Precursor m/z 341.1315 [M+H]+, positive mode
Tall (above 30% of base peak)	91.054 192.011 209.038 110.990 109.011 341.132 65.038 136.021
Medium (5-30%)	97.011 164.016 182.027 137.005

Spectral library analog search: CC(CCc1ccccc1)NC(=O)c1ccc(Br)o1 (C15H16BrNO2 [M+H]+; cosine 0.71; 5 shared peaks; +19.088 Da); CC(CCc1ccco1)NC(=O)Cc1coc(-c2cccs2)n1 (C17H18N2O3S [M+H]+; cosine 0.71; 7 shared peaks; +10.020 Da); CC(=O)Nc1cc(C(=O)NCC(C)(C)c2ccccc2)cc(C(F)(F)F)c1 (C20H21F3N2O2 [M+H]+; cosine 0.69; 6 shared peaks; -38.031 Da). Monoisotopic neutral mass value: 340.1245. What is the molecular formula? C19H20N2O2S. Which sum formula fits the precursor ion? C19H21N2O2S+. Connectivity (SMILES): c1(-c2cccs2)cc(CC(=O)NC(C)CCc2ccccc2)no1. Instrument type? Orbitrap ID-X, MSn scans merged into one pseudo-MS2. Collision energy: stepped or merged NCE 20/30/40/60.
